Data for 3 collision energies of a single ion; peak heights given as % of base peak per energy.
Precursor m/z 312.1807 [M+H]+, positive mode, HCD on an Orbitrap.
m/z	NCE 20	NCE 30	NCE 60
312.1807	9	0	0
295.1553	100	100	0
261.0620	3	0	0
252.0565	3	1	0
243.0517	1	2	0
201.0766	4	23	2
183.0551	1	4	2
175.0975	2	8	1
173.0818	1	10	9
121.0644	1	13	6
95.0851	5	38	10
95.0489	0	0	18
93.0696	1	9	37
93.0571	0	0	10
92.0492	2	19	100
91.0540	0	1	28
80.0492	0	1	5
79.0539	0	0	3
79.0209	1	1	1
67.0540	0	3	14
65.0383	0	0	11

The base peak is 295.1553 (C17H19N4O+) when the collision energy is low and 92.0492 (C6H6N+) when it is high.
Fragments: 295.1553 C17H19N4O+, 201.0766 C10H9N4O+, 121.0644 C8H9O+, 95.0851 C7H11+, 95.0489 C6H7O+, 93.0696 C7H9+, 92.0492 C6H6N+, 91.0540 C7H7+
Formula: C17H21N5O
Smiles: C1C(C(=O)Nc2cnn(Cc3cccnc3)c2)CC2C(N)CC12
